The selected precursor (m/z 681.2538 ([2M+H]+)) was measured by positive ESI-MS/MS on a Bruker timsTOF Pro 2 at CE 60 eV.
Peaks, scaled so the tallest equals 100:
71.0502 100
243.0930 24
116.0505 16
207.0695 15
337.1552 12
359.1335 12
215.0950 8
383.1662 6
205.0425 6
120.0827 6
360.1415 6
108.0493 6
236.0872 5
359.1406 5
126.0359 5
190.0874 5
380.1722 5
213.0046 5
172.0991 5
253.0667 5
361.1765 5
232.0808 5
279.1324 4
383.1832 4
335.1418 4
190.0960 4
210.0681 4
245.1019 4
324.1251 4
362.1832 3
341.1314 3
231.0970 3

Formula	C19H17FN2O3
Groups	amide, nitrile, benzene ring, aryl fluoride
Smiles	N#Cc1cccc(COc2ccc(NC(=O)C3CCCO3)cc2F)c1
Name	N-{4-[(3-cyanophenyl)methoxy]-3-fluorophenyl}oxolane-2-carboxamide
